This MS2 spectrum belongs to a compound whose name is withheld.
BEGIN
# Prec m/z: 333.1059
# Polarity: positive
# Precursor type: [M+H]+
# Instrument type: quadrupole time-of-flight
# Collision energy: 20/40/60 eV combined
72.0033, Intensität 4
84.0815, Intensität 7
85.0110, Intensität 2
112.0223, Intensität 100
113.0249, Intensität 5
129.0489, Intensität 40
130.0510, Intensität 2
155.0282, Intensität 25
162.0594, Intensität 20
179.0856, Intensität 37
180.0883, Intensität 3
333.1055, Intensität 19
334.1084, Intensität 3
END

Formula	C12H20N4O3S2
Smiles	Cc1csc(CNC(=O)NC2CCCN(S(C)(=O)=O)C2)n1
Name	1-(1-methanesulfonylpiperidin-3-yl)-3-[(4-methyl-1,3-thiazol-2-yl)methyl]urea
